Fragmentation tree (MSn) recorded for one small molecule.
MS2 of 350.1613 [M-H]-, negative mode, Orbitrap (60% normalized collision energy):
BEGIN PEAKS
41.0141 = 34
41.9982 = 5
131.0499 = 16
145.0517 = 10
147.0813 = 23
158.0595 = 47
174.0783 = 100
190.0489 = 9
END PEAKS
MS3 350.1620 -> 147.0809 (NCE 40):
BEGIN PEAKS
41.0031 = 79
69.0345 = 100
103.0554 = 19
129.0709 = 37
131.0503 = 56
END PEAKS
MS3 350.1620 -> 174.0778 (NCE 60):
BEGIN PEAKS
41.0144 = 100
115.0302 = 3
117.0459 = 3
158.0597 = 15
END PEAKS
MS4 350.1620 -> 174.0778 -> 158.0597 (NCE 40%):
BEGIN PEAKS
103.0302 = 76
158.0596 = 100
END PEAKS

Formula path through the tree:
C19H20N5O2- -(C9H9N5O)-> C10H11O-
C19H20N5O2- -(C11H12O2)-> C8H8N5- -(H2N)-> C8H6N4-
1. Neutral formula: C19H21N5O2
2. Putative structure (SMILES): CC(O)(CCc1ccccc1)C(=O)NCc1nc(-c2ccccn2)n[nH]1
